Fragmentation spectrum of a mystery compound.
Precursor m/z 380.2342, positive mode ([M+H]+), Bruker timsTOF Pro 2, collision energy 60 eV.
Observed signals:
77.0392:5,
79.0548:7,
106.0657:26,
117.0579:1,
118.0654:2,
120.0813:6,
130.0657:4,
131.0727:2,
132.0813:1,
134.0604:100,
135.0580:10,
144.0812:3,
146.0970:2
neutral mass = 379.2260
precursor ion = C23H30N3O2+
fragments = 134.0604 C8H8NO+, 130.0657 C9H8N+, 120.0813 C8H10N+, 106.0657 C7H8N+, 77.0392 C6H5+
diagnostic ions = 77.0392 = phenyl
formula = C23H29N3O2
rdbe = 11
groups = amide, benzene ring, pyridine, piperidine
smiles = Cc1cc(C(=O)N2CCC(c3ccncc3)CC2)ccc1NC(=O)CC(C)C
